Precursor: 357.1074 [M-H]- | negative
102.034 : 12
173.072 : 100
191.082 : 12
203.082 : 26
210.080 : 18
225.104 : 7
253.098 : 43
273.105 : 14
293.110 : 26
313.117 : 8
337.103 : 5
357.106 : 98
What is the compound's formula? C16H17F3N2O4. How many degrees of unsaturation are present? 8. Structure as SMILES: CC(=O)NCc1ccc(C(=O)N2CC(C(=O)O)C(C(F)(F)F)C2)cc1. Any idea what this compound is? (3S,4S)-1-[4-(acetamidomethyl)benzoyl]-4-(trifluoromethyl)pyrrolidine-3-carboxylic acid. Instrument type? Bruker timsTOF Pro 2. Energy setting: stepped 20/40/60 eV. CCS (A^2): 183.3.
